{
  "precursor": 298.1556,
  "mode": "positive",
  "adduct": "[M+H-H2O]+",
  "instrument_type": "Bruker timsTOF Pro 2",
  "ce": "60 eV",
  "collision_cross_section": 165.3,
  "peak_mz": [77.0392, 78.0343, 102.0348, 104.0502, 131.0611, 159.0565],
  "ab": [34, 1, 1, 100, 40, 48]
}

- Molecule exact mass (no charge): 315.1583
- List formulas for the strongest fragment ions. 159.0565 C9H7N2O+, 131.0611 C8H7N2+, 104.0502 C7H6N+
- Single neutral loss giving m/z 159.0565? C8H13NO
- Neutral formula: C17H21N3O3
- Rings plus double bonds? 9
- Functional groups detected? amide; phenol; benzene ring; pyrazole
- Can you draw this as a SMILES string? C1CC(n2ncc(C(=O)NCc3cccc(O)c3)c2C)CCO1
